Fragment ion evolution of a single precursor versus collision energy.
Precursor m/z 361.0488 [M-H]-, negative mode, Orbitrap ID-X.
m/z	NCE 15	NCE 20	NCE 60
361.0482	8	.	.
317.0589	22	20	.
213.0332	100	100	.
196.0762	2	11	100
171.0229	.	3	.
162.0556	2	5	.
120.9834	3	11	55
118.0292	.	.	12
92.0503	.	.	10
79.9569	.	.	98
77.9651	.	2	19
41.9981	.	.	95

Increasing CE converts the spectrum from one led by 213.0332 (C8H9N2O3S-) to one led by 196.0762 (C13H10NO-).
Q: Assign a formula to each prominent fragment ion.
317.0589 C15H13N2O4S-, 213.0332 C8H9N2O3S-, 196.0762 C13H10NO-, 120.9834 C2H3NO3S-, 118.0292 C7H4NO-, 92.0503 C6H6N-, 79.9569 O3S-, 77.9651 NO2S-
Molecular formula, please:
C16H14N2O6S
Class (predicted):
Anilides
What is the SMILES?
CC(=O)NS(=O)(=O)c1ccc(NC(=O)c2ccccc2C(=O)O)cc1
Name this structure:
Phthalylsulfacetamide
